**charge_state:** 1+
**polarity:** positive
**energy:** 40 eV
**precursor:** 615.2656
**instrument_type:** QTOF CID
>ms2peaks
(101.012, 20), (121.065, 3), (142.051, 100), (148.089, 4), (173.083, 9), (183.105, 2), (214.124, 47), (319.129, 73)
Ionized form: [2M+Na]+
Empirical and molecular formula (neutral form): C15H16N6O
Groups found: methoxy; benzene ring
What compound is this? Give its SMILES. COc1ccccc1CN(c1ccc2nnnn2n1)C1CC1
